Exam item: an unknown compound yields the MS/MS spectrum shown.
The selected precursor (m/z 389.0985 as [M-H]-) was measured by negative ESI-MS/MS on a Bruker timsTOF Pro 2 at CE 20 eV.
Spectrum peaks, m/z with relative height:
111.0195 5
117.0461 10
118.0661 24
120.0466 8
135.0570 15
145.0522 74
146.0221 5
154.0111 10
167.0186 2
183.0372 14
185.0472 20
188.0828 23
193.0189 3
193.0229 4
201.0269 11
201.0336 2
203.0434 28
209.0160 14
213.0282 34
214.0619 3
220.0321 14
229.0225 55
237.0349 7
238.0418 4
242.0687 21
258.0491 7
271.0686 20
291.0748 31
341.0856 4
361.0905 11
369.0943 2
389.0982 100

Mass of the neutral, [M-H]- basis: 389.0985 + 1.0073 = 390.1058 Da
formula_candidates=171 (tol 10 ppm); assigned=C17H13F3N6O2; error=+1.5 ppm; rdbe=13
Reading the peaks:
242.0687 C11H8N5O2-, loss of C6H4F3N
229.0225 C9H4F3N2O2-, loss of C8H8N4
213.0282 C9H4F3N2O-, loss of C8H8N4O
203.0434 C8H6F3N2O-, loss of C9H6N4O
185.0472 C9H5N4O-, loss of C8H7F3N2O
183.0372 C8H5F2N2O-, loss of C9H7FN4O
154.0111 C7H2F2NO-, loss of C10H10FN5O
146.0221 C6H3F3N-, loss of C11H9N5O2
145.0522 C7H5N4-, loss of C10H7F3N2O2
Pretty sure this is 2-(5-phenyl-2H-1,2,3,4-tetrazol-2-yl)-N-{[(2,3,4-trifluorophenyl)carbamoyl]methyl}acetamide, C17H13F3N6O2, SMILES O=C(Cn1nnc(-c2ccccc2)n1)NCC(=O)Nc1ccc(F)c(F)c1F.
